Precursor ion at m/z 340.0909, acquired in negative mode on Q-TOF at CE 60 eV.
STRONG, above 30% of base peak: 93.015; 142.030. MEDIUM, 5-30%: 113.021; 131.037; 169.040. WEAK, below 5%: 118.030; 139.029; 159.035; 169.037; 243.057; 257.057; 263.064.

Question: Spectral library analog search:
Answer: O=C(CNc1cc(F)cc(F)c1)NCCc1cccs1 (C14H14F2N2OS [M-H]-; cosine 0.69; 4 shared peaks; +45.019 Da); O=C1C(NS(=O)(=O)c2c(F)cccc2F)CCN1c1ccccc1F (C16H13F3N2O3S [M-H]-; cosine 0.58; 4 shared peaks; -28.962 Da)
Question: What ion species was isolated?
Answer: [M-H]-
Question: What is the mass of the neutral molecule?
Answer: 341.0976
Question: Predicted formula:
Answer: C18H13F2N3O2
Question: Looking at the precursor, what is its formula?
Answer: C18H12F2N3O2-
Question: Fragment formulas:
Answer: 169.040 C10H5N2O-; 113.021 C6H3F2-; 93.015 C6H2F-
Question: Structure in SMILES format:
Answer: OCC(Nc1ncnc2c1oc1ccccc12)c1c(F)cccc1F
